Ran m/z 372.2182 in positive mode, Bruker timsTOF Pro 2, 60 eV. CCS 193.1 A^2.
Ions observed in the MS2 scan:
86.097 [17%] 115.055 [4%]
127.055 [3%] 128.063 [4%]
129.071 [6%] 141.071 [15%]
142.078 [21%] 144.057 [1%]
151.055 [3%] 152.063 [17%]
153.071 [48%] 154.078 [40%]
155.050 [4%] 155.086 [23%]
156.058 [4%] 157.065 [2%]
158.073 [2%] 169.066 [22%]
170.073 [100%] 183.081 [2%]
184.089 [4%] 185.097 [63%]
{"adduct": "[M+H]+", "formula": "C22H29NO4", "groups": "ester, amide, methoxy, benzene ring", "smiles": "CCOC(=O)C(NC(=O)C(C)c1ccc2cc(OC)ccc2c1)C(C)(C)C"}
